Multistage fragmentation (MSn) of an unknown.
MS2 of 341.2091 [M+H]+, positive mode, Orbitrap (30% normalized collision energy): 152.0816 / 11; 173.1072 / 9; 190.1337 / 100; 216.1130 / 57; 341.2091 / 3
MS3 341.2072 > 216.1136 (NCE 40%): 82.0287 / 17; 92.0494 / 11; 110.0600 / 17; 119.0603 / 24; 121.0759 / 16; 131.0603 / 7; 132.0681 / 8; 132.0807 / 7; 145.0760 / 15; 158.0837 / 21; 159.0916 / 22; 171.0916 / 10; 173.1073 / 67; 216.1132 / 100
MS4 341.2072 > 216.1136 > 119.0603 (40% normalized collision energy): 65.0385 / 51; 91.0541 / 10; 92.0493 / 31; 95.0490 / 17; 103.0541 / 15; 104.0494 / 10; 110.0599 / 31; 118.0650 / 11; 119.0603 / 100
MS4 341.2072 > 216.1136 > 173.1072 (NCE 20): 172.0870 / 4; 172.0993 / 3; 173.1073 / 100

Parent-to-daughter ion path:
C18H25N6O+ -(C6H11N3)-> C12H14N3O+ -(C5H7NO)-> C7H7N2+
C18H25N6O+ -(C6H11N3)-> C12H14N3O+ -(CHNO)-> C11H13N2+
Question: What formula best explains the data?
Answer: C18H24N6O
Question: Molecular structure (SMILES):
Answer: n1cccc2c1CN(C(=O)Nc1cnn(C(C)C)c1)CC1CCCN21
